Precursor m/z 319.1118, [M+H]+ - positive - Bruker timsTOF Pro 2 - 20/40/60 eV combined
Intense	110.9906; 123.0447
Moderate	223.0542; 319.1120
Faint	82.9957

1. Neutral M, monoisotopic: 318.1038
2. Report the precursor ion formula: C16H19N2O3S+
3. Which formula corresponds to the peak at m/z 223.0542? C10H11N2O2S+
4. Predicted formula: C16H18N2O3S
5. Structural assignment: Cc1cc(C)c(C(=O)N2CCN(C(=O)c3ccsc3)CC2)o1
